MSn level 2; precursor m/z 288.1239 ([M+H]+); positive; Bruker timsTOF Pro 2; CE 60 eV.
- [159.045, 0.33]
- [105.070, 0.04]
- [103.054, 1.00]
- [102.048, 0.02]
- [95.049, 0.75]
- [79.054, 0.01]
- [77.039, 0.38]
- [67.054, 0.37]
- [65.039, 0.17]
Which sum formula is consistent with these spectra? C16H17NO4. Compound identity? rac-(1R,2S)-2-(5-methyl-1-benzofuran-2-amido)cyclopentane-1-carboxylic acid. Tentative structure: Cc1ccc2oc(C(=O)NC3CCCC3C(=O)O)cc2c1.
